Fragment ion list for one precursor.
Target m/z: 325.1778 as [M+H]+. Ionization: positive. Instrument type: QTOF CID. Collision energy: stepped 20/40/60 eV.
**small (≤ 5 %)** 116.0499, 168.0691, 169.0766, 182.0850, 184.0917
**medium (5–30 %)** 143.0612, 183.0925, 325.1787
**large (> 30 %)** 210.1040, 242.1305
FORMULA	C17H20N6O
SMILES	COC1CC(c2nncn2C)N(c2nc(C)c3ccccc3n2)C1
